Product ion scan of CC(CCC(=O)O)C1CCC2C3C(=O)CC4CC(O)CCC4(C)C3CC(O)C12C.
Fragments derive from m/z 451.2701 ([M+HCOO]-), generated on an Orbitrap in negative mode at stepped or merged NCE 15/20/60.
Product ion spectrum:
strong (>30%): 405.264 [C24H37O5-]
medium (5-30%): 289.217 [C19H29O2-] 343.264 [C23H35O2-]
weak (<5%): 361.275 [C23H37O3-] 123.082 [C8H11O-] 235.170 [C15H23O2-] 219.139 [C14H19O2-] 231.175 [C16H23O-] 251.202 [C16H27O2-] 379.285 [C23H39O4-]
